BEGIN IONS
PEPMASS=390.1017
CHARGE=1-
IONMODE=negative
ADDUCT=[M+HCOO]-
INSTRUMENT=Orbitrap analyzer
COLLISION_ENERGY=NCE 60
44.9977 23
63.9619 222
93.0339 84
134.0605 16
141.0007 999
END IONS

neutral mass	345.1035
precursor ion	C19H20NO6S-
fragments	63.9619 O2S-
formula	C18H19NO4S
rdbe	10
groups	amide; ketone; benzene ring
smiles	CC(=O)c1cccc(NC(=O)CCCS(=O)(=O)c2ccccc2)c1
